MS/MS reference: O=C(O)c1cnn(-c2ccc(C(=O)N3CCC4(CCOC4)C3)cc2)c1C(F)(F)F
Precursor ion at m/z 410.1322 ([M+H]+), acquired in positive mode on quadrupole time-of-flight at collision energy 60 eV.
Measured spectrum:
m/e	relative abundance
159.036	12
167.043	11
191.042	13
235.032	17
237.028	11
255.038	43
283.034	100
CCS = 198.9
